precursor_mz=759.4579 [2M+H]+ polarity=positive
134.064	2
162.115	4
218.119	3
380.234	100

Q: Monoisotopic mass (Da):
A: 379.2260
Q: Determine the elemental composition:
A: C23H29N3O2
Q: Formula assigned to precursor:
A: C46H59N6O4+
Q: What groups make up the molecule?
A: amide, benzene ring, pyridine, piperidine
Q: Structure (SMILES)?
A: Cc1cc(C(=O)N2CCC(c3ccncc3)CC2)ccc1NC(=O)CC(C)C
Q: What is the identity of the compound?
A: 3-methyl-N-{2-methyl-4-[4-(pyridin-4-yl)piperidine-1-carbonyl]phenyl}butanamide
Q: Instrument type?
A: Bruker timsTOF Pro 2
Q: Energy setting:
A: stepped 20/40/60 eV
Q: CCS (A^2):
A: 284.0
